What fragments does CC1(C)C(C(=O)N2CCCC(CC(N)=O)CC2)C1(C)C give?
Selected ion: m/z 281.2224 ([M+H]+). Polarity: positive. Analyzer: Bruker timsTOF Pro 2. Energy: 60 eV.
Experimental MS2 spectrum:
81.0701 20 = C6H9+
95.0497 21 = C6H7O+
95.0859 25 = C7H11+
96.0815 100 = C6H10N+
97.1021 21 = C7H13+
98.0972 29 = C6H12N+
125.0967 21 = C8H13O+
140.1080 25 = C8H14NO+
Ion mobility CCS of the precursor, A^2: 166.6
